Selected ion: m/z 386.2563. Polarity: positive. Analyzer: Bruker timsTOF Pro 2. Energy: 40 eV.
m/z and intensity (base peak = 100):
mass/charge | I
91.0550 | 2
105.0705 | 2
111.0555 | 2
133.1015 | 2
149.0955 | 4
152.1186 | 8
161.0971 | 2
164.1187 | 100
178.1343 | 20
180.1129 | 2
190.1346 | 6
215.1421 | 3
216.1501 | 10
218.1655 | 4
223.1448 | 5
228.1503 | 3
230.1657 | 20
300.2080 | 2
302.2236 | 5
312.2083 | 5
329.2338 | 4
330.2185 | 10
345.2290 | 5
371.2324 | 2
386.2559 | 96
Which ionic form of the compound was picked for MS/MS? [M+H]+
What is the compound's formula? C21H31N5O2
Putative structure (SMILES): Cc1noc(C2CCCOC2C2CCN(c3nccc(C(C)(C)C)n3)CC2)n1
